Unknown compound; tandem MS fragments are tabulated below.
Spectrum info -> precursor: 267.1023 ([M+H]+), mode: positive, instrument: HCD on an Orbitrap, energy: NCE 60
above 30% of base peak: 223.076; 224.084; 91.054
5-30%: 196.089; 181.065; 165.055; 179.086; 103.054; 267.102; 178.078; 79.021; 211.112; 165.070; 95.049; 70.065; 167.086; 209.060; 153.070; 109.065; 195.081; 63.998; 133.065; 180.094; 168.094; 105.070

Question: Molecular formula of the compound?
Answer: C17H14O3
Question: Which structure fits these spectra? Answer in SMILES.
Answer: c1c(OC)cc(C)c2c(=O)c(-c3ccccc3)coc12
Question: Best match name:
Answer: 5-Methyl-7-methoxyisoflavone
